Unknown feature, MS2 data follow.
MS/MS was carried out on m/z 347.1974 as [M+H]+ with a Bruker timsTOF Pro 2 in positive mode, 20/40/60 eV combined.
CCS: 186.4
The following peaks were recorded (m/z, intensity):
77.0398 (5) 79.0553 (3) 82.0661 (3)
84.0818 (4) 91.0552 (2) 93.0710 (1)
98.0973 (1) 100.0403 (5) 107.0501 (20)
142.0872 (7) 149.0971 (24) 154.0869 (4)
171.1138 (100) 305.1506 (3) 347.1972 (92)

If [M+H]+ is correct, the neutral compound is 347.1974 - 1.0073 = 346.1901 Da.
Q: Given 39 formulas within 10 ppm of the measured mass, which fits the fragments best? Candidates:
C12H26N8O2S +0.5 ppm, 100%
C19H26N2O4 +2.5 ppm, 100%
C14H27ClN6O2 +5.0 ppm, 100%
C13H27N6O3P +5.5 ppm, 100%
Fragment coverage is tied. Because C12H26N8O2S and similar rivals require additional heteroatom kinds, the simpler C19H26N2O4 is chosen (+2.5 ppm; RDBE 8).
Interpreting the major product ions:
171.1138 C8H15N2O2+, loss of C11H12O2
149.0971 C10H13O+, loss of C9H14N2O3
142.0872 C7H12NO2+, loss of C12H15NO2
107.0501 C7H7O+, loss of C12H20N2O3
100.0403 C4H6NO2+, loss of C15H21NO2
84.0818 C5H10N+, loss of C14H17NO4
77.0398 C6H5+, loss of C13H22N2O4; phenyl
Assign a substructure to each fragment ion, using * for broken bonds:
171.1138 *N1CCC(CN2CCOC2=O)C1
149.0971 *Cc1cccc(OCCC)c1
100.0403 *CN1CCOC1=O
84.0818 *CC1CCN(*)C1
On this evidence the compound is 3-({1-[2-(3-propoxyphenyl)acetyl]pyrrolidin-3-yl}methyl)-1,3-oxazolidin-2-one (C19H26N2O4), SMILES CCCOc1cccc(CC(=O)N2CCC(CN3CCOC3=O)C2)c1.
